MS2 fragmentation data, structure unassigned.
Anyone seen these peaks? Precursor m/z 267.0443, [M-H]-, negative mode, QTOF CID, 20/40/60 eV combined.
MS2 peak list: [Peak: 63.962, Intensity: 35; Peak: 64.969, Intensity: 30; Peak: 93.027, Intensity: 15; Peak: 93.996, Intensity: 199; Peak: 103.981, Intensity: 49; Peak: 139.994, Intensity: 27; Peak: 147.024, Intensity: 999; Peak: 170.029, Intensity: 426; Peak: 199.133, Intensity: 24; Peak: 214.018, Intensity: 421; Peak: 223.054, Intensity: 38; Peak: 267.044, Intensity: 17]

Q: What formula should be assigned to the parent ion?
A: C11H11N2O4S-
Q: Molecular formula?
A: C11H12N2O4S
Q: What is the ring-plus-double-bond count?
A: 7
Q: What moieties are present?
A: carboxylic acid, nitrile, sulfonamide, benzene ring
Q: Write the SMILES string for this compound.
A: c1(C(=O)O)cccc(S(=O)(=O)N(C)CCC#N)c1
Q: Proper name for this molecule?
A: 3-[(2-cyanoethyl)(methyl)sulfamoyl]benzoic acid
